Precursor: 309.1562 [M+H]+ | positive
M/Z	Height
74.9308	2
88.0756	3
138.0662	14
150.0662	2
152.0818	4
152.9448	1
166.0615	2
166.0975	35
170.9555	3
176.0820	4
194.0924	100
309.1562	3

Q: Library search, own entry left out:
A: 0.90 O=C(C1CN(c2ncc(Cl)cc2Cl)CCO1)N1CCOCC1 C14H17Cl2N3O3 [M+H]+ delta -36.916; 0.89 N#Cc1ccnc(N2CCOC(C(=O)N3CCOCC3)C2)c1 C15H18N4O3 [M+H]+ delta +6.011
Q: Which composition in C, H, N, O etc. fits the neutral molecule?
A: C14H20N4O4
Q: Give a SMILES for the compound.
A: COc1cnc(N2CCOC(C(=O)N3CCOCC3)C2)nc1
Q: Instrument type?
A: Orbitrap ID-X
Q: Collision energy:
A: 45% (normalized)
